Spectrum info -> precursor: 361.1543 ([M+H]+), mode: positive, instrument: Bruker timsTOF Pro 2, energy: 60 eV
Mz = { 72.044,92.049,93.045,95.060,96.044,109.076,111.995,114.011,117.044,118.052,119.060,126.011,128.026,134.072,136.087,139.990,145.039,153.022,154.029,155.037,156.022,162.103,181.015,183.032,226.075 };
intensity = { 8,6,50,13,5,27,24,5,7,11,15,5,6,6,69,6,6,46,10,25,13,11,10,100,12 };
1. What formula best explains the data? C17H21ClN6O
2. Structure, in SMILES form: Cc1nccnc1N1CCN(c2ncc(C(=O)N(C)C)cc2Cl)CC1
